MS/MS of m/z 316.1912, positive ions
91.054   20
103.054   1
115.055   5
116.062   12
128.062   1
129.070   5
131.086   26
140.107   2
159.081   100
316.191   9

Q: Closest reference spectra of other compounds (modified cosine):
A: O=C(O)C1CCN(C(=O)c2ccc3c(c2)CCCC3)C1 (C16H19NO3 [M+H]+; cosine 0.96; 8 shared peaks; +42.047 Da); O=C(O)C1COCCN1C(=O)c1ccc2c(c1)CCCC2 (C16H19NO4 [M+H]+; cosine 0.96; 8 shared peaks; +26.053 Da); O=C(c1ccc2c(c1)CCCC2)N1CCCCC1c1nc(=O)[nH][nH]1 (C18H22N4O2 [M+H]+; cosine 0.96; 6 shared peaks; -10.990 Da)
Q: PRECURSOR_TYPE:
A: [M+H]+
Q: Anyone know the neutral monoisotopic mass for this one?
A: 315.1834
Q: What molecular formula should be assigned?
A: C19H25NO3
Q: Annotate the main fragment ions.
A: 159.081 C11H11O+; 131.086 C10H11+; 116.062 C9H8+; 115.055 C9H7+; 91.054 C7H7+
Q: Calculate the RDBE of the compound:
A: 8
Q: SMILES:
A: Cc1ccc(C(=O)NC2CC(O)C23CCOCC3)c2c1CCC2
Q: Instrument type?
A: Bruker timsTOF Pro 2
Q: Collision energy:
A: 20/40/60 eV combined
Q: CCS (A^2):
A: 176.7
